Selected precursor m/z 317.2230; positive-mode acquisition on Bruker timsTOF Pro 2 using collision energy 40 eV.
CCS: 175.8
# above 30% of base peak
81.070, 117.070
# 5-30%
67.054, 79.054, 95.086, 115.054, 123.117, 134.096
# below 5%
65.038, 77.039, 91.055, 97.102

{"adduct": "[M+H]+", "formula": "C19H28N2O2", "fragments": "117.070 C9H9+; 95.086 C7H11+; 81.070 C6H9+", "diagnostic_ions": "91.055 = benzyl/tropylium, 77.039 = phenyl", "smiles": "CC(CCO)C1(CNC(=O)NC2Cc3ccccc3C2)CCC1"}
